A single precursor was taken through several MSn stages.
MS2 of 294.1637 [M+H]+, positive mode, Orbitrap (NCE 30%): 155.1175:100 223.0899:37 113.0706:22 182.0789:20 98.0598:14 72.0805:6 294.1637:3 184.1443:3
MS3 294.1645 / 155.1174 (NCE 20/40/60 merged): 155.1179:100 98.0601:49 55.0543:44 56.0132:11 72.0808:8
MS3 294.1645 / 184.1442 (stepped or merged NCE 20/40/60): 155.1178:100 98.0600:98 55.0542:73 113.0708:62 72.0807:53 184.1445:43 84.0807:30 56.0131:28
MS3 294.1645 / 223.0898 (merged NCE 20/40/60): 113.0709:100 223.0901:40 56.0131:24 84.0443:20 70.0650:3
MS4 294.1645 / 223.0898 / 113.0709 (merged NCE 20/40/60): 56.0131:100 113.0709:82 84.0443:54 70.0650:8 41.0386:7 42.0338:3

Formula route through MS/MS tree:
C15H24N3OS+, minus C7H9NS gives C8H15N2O+
C15H24N3OS+, minus C6H6S gives C9H18N3O+
C15H24N3OS+, minus C4H9N gives C11H15N2OS+, minus C6H6S gives C5H9N2O+
{"formula": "C15H23N3OS", "smiles": "CC(CNC(=O)N1CCCC1)N1CCc2sccc2C1"}
